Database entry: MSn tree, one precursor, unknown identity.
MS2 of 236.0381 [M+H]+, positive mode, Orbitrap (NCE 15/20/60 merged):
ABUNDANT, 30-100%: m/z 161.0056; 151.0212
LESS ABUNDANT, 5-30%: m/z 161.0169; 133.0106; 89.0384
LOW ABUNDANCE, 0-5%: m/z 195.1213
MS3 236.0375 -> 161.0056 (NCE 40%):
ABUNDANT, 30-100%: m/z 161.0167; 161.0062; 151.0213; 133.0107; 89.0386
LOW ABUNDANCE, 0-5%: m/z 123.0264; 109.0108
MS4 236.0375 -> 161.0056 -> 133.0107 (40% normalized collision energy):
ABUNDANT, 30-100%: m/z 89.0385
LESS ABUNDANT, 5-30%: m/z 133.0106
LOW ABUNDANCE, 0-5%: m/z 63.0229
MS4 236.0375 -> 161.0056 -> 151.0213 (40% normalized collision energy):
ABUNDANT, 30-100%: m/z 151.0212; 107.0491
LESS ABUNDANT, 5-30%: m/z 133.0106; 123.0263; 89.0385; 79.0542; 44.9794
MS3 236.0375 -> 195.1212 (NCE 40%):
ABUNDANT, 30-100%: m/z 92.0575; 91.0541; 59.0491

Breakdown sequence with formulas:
C11H10NO3S+ -(C2H5NO2)-> C9H5OS+ -(CO)-> C8H5S+
Neutral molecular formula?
C11H9NO3S
Structure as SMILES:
c1cc2cc(C(=O)NCC(=O)O)ccc2s1
